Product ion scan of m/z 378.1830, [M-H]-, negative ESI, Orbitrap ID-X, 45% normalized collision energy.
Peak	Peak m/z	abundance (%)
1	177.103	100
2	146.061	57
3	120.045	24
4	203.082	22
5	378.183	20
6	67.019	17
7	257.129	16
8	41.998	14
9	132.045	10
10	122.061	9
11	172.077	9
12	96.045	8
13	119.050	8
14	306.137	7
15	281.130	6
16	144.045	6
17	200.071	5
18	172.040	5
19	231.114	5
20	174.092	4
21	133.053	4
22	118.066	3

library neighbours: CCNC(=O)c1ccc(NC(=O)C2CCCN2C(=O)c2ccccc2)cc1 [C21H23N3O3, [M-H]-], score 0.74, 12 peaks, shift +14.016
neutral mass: 379.1896
candidate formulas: C17H28F3N3OS (-0.6 ppm), C19H26FN3O4 (-1.2 ppm), C22H25N3O3 (+1.8 ppm), C13H30N7O2PS (-4.4 ppm); 31 CHNOPSFCl formulas within 5 ppm
formula: C22H25N3O3
precursor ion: C22H24N3O3-
smiles: CN(C)C(=O)Cc1ccc(NC(=O)C2CCCN2C(=O)c2ccccc2)cc1
